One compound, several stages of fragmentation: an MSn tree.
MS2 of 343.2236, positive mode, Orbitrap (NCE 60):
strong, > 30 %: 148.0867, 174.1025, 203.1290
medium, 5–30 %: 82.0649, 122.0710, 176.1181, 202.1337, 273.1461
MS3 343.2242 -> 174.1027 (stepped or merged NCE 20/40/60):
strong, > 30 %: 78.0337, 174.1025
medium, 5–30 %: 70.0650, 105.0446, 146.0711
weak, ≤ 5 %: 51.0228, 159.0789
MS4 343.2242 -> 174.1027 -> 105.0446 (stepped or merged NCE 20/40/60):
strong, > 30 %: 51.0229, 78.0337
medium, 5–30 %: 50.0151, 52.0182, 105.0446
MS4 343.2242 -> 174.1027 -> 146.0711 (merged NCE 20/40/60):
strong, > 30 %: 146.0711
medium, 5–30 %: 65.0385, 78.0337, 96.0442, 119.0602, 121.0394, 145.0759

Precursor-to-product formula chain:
C18H27N6O+ -(C8H15N3O)-> C10H12N3+ -(C4H7N)-> C6H5N2+
C18H27N6O+ -(C8H15N3O)-> C10H12N3+ -(C2H4)-> C8H8N3+
1. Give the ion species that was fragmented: [M+H]+
2. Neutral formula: C18H26N6O
3. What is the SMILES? CC(C)c1noc(CN2CCN(c3cc(C4CCC4)ncn3)CC2)n1
